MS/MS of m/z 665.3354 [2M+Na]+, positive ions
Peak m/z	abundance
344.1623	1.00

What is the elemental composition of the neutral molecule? C21H23NO2. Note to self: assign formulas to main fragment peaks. 344.1623 C21H23NNaO2+. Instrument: Bruker timsTOF Pro 2. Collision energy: stepped 20/40/60 eV. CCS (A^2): 259.7.
